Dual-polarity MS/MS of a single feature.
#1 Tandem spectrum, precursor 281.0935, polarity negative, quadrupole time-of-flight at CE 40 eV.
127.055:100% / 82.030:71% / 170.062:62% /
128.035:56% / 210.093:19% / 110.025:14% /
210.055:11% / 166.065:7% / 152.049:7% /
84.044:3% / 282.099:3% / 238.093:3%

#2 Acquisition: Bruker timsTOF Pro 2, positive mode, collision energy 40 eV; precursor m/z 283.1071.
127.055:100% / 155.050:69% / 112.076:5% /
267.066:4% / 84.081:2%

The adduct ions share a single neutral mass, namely 282.1008 from 281.0935 as [M-H]-, 282.0998 from 283.1071 as [M+H]+.
Q: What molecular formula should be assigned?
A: C16H14N2O3
Q: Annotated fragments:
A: from the [M-H]- precursor, 210.093 C14H12NO-, 170.062 C11H8NO-, 127.055 C10H7-, 110.025 C5H4NO2-, 82.030 C4H4NO-
Q: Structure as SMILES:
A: O=C1CCC(NC(=O)c2ccc3ccccc3c2)C(=O)N1
